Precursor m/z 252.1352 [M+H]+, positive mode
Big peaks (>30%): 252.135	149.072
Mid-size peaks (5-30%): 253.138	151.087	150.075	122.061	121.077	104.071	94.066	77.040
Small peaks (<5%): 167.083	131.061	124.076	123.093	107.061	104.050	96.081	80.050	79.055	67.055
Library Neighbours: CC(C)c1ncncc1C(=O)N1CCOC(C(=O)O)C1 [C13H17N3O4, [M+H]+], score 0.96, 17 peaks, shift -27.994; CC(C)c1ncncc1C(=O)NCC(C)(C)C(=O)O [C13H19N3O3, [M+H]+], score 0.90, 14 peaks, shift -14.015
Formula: C12H17N3O3
Smiles: C(=O)(c1cncnc1C(C)C)N(C)C(C)C(=O)O
Name: 2-{N-methyl-1-[4-(propan-2-yl)pyrimidin-5-yl]formamido}propanoic acid
Instrument: Bruker timsTOF Pro 2
Collision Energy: 20/40/60 eV combined
Ccs: 158.8
